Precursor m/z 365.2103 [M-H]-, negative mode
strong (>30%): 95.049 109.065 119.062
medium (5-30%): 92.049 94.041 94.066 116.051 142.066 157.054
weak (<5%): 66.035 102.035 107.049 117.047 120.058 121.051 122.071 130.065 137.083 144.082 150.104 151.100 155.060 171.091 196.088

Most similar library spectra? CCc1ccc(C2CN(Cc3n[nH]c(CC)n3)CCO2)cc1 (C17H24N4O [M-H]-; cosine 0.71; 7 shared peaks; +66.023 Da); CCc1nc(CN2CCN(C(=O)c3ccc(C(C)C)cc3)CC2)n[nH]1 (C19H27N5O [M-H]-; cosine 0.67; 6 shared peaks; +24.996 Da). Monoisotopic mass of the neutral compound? 366.2168. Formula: C20H26N6O. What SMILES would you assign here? CCc1nc(CN2CCOCC2c2c(C)nn(-c3ccccc3)c2C)n[nH]1. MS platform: Bruker timsTOF Pro 2. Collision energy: 60 eV. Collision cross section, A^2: 193.4.
